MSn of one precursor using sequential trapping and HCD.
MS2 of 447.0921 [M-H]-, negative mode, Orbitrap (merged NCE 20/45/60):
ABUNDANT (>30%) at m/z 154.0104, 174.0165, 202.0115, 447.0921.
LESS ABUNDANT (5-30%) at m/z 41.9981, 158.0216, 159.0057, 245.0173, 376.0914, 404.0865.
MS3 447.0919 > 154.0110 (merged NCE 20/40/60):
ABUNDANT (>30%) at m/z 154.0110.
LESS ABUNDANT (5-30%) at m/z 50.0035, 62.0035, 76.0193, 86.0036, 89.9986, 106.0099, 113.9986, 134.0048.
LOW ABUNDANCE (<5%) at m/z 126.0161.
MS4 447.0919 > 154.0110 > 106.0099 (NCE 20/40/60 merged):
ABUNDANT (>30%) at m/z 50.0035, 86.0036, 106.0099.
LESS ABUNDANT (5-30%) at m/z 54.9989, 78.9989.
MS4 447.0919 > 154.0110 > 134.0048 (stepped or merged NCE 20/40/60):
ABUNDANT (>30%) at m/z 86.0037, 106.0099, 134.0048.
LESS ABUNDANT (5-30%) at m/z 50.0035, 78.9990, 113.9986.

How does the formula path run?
C20H14F3N4O5- -(C13H12FN3O4)-> C7H2F2NO- -(CHFO)-> C6HFN-
C20H14F3N4O5- -(C13H12FN3O4)-> C7H2F2NO- -(FH)-> C7HFNO-
1. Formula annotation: C20H15F3N4O5
2. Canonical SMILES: CC1(c2ccc(CNC(=O)c3cc4c(C(F)(F)F)cc(=O)[nH]c4o3)cc2)NC(=O)NC1=O
